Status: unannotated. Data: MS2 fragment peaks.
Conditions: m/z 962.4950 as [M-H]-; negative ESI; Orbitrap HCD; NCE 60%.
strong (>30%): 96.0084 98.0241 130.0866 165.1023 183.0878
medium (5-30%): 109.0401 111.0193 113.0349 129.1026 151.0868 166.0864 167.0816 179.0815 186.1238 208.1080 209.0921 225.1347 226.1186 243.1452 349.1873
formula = C43H69N11O14
smiles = OCC(NC(=O)C(CC(C)C)NC(=O)C(N)Cc1ccc(O)cc1)C(=O)NCC(=O)NC(C)C(=O)NC(CC(N)=O)C(=O)NC(CC(C)C)C(=O)NC(CC(N)=O)C(=O)NC(CC(C)C)C(=O)O
name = Carcinoembryonic Antigen CEA
